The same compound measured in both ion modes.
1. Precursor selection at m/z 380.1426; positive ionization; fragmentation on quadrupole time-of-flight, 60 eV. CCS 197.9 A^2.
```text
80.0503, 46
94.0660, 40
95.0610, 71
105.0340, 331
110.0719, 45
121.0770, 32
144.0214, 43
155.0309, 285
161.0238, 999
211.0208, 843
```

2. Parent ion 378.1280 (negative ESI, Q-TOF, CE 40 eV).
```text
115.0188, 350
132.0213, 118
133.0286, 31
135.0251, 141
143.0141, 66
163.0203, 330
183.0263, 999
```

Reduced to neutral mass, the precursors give 379.1353 from 380.1426 as [M+H]+; 379.1353 from 378.1280 as [M-H]-.
Formula: C18H19F2N3O4
Fragments: from the [M+H]+ precursor, 211.0208 C10H5F2O3+, 161.0238 C9H5O3+, 155.0309 C8H5F2O+, 105.0340 C7H5O+
Smiles: COCCn1nc(C)c(NC(=O)c2cc3ccc(OC(F)F)cc3o2)c1C
Name: 6-(difluoromethoxy)-N-[1-(2-methoxyethyl)-3,5-dimethyl-1H-pyrazol-4-yl]-1-benzofuran-2-carboxamide
